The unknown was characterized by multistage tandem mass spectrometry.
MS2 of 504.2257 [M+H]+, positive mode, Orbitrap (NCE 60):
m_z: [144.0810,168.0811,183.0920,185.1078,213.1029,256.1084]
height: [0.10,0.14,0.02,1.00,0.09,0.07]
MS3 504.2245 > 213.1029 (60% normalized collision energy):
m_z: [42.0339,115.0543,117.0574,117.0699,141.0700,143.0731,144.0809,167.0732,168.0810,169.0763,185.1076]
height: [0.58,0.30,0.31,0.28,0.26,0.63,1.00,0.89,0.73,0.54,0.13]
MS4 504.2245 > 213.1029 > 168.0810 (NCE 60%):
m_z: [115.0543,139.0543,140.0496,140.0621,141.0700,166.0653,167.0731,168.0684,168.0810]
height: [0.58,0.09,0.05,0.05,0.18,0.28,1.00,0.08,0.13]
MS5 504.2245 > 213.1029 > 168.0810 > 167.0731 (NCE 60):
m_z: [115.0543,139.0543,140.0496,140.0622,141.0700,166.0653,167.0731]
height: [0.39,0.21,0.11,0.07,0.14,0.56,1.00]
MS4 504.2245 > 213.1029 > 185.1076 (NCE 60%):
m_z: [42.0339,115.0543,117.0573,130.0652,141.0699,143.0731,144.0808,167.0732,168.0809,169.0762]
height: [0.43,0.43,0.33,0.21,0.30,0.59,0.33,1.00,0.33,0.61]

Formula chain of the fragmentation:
C27H30N5O5+ -(C14H17N3O4)-> C13H13N2O+ -(CH3NO)-> C12H10N+ -(H)-> C12H9N+
C27H30N5O5+ -(C14H17N3O4)-> C13H13N2O+ -(CO)-> C12H13N2+
- Formula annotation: C27H29N5O5
- Compound: Scequinadoline I
- SMILES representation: CC(C)C1(O)NC(=O)C(CC2(O)c3ccccc3N3C(=O)C(C)(C)NC32)n2c1nc1ccccc1c2=O
- Documented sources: Pseudallescheria boydii
